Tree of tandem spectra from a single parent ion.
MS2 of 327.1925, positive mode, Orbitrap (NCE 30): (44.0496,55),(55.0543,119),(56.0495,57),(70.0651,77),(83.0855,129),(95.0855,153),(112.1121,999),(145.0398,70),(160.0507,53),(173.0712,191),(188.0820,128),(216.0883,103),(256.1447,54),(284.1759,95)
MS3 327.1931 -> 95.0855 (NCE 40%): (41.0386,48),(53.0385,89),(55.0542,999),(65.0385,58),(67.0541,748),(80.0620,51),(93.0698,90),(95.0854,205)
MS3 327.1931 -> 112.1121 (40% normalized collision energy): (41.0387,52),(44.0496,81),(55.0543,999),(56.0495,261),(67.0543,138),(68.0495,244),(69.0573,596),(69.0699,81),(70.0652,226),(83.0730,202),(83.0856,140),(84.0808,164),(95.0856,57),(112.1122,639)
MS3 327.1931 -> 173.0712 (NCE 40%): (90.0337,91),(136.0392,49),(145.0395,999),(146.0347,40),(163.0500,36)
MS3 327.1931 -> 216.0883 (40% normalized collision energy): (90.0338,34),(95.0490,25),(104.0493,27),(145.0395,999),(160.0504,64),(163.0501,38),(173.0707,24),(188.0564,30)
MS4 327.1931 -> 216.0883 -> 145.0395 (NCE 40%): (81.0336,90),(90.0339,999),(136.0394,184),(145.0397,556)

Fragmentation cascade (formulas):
C17H23N6O+ -(C10H12N6O)-> C7H11+
C17H23N6O+ -(C10H9N5O)-> C7H14N+
C17H23N6O+ -(C7H14N4)-> C10H9N2O+
C17H23N6O+ -(C7H13N)-> C10H10N5O+ -(C2H5N3)-> C8H5N2O+
ADDUCT	[M+H]+
FORMULA	C17H22N6O
SMILES	CCn1nnnc1-c1cccc(NC(=O)N2CCC(C3CC3)C2)c1
